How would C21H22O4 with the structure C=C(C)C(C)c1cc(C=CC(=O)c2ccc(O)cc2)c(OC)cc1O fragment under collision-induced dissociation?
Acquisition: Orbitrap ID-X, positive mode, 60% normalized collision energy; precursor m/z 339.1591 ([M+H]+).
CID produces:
65.0383 | 7
69.0695 | 3
107.0488 | 7
111.0437 | 9
121.0280 | 100
